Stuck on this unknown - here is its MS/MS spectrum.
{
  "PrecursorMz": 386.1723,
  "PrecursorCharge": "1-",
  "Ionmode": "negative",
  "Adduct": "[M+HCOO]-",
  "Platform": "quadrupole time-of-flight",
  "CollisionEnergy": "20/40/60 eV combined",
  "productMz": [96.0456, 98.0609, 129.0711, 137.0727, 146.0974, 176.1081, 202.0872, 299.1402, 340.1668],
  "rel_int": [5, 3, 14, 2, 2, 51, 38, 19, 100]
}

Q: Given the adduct [M+HCOO]-, what is the neutral mass? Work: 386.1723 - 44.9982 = 341.1741 Da.
Note: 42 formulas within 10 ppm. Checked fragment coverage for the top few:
C19H23N3O3 +0.5 ppm, 100%
C17H25F2N3S +1.1 ppm, 100%
C17H20FN7 -6.8 ppm, 100%
C15H19N9O +8.3 ppm, 100%
NOTE: C19H23N3O3 and C17H20FN7 tie on coverage -> reporting C19H23N3O3 (+0.5 ppm, RDBE 10)
Annotated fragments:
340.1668 C19H22N3O3-, loss of formic acid from the adduct (CH2O2)
299.1402 C17H19N2O3-, loss of C3H5NO2
202.0872 C12H12NO2-, loss of C8H12N2O3
176.1081 C11H14NO-, loss of C9H10N2O4
129.0711 C10H9-, loss of C10H15N3O5
98.0609 C5H8NO-, loss of C15H16N2O4
96.0456 C5H6NO-, loss of C15H18N2O4
Cleavage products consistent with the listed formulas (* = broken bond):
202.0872 *C(=O)NC(c1ccccc1)C1CCCO1
176.1081 *NC(c1ccccc1)C1CCCO1
98.0609 *NC(*)C1CCCO1
96.0456 *NC(*)C1CCCO1
Verdict: Cc1noc(C2CC2)c1NC(=O)NC(c1ccccc1)C1CCCO1 (formula C19H23N3O3).
Mirror-image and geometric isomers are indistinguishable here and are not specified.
